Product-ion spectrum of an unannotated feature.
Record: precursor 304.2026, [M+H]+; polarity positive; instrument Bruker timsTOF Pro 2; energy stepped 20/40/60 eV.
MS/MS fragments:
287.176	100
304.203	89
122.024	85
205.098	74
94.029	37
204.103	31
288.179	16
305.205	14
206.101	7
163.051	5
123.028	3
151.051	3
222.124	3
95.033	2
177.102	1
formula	C17H25N3O2
smiles	C1C(N)CCCN1C(=O)c1ccnc(OC2CCCCC2)c1
name	(3R)-1-[2-(cyclohexyloxy)pyridine-4-carbonyl]piperidin-3-amine
